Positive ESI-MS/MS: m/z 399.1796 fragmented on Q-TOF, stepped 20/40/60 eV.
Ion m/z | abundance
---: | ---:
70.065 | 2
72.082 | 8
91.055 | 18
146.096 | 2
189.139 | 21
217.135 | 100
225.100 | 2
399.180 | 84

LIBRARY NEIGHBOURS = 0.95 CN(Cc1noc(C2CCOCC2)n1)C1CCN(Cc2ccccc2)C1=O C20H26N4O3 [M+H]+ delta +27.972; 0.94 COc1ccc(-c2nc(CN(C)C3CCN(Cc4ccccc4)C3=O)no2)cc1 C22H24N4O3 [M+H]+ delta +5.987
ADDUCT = [M+Na]+
CANDIDATE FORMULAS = C11H29FN6O5S (-0.1 ppm), C22H24N4O2 (+1.2 ppm), C14H28N6O4S (+2.9 ppm), C13H30ClFN4O5 (+4.0 ppm), C19H25F5N2 (-9.1 ppm); 71 CHNOPSFCl formulas within 10 ppm
FORMULA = C22H24N4O2
PRECURSOR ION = C22H24N4NaO2+
SMILES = Cc1ccccc1-c1nc(CN(C)C2CCN(Cc3ccccc3)C2=O)no1
